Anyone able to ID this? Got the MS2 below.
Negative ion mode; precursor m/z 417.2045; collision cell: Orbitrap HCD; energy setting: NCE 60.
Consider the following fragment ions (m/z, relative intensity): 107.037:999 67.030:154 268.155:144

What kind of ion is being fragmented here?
[M-H]-
Which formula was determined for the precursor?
C23H25N6O2-
Formula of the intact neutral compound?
C23H26N6O2
Hydrogen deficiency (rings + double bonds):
14
Tentative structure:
COc1ccccc1NC(=O)Nc1cccc(-c2ccc(N3CCN(C)CC3)nn2)c1
